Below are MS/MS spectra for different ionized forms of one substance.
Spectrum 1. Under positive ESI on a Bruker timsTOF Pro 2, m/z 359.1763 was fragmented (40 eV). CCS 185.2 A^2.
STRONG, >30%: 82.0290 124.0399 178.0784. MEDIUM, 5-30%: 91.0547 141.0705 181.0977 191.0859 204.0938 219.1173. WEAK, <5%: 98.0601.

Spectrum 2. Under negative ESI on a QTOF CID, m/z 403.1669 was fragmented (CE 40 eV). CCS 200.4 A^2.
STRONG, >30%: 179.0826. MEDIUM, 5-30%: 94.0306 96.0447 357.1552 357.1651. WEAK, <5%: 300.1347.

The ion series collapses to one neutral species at 358.1690 from 359.1763 as [M+H]+; 358.1687 from 403.1669 as [M+HCOO]-.
FORMULA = C23H22N2O2
FRAGMENTS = from the [M+HCOO]- precursor, 179.0826 C9H11N2O2-, 96.0447 C5H6NO-, 94.0306 C5H4NO-
SMILES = Cc1noc(C)c1C(=O)NCC1CC2c3ccccc3C1c1ccccc12
